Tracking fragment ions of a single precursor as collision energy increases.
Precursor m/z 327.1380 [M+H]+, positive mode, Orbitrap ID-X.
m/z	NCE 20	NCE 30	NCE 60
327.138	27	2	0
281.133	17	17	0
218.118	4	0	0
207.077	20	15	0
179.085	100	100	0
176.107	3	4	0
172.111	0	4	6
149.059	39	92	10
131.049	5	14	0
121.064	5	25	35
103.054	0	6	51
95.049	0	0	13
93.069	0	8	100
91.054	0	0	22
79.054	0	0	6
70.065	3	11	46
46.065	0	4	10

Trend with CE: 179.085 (C6H15N2O2S+) dominant early, 93.069 (C7H9+) dominant late.
Question: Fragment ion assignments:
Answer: 281.133 C14H21N2O2S+; 179.085 C6H15N2O2S+; 149.059 C9H9O2+; 131.049 C9H7O+; 121.064 C8H9O+; 103.054 C8H7+; 93.069 C7H9+; 91.054 C7H7+
Question: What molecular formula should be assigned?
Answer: C15H22N2O4S
Question: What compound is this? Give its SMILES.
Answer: CCNS(=O)(=O)C1CCN(C(C(=O)O)c2ccccc2C)C1
